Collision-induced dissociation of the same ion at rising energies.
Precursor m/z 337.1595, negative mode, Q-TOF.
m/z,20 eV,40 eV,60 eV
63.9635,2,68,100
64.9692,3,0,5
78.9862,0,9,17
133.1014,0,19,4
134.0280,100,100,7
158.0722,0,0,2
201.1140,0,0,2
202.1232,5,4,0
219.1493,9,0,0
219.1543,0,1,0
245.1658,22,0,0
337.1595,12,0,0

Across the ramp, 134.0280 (C4H8NO2S-) is the base peak at the low end and 63.9635 (O2S-) at the high end.
{"adduct": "[M-H]-", "formula": "C17H26N2O3S", "smiles": "CC(NC(=O)N1CCS(=O)(=O)CC1)c1ccc(C(C)(C)C)cc1"}
